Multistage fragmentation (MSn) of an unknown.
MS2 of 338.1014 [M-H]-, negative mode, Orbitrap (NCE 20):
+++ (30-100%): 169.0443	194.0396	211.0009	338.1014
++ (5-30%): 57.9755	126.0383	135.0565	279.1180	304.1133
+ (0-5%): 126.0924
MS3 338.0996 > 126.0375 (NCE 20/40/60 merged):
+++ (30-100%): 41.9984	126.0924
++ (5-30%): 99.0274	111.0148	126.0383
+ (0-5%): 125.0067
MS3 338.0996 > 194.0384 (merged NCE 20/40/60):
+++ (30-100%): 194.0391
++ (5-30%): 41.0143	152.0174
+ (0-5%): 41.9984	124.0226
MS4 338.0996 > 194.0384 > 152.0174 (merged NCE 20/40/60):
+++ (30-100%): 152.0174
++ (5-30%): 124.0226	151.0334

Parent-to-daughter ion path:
C15H20N3O2S2- -(C9H12N2O2S)-> C6H8NS-
Formula	C15H21N3O2S2
Smiles	Cc1sc(NC(=S)NC(=O)C2CCCCC2)c(C(N)=O)c1C
